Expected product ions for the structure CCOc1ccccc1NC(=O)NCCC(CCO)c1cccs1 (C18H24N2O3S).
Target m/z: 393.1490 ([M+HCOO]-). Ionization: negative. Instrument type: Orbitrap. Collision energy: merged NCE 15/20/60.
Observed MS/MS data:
above 30% of base peak at m/z 44.998	210.058 [C10H12NO2S-].
5-30% at m/z 41.998 [CNO-]	107.037 [C6H5NO-]	108.045 [C6H6NO-]	347.142 [C18H23N2O3S-].
below 5% at m/z 136.076 [C8H10NO-]	393.148.
